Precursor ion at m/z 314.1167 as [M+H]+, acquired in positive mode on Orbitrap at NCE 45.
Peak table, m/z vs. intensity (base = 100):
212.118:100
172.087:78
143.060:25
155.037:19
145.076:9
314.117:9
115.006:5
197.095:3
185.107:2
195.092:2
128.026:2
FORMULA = C16H16ClN5
RDBE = 11
GROUPS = aniline nitrogen; benzene ring; pyrazole; aryl chloride
SMILES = Cc1nc2ccccc2nc1N1CC(Cn2cc(Cl)cn2)C1
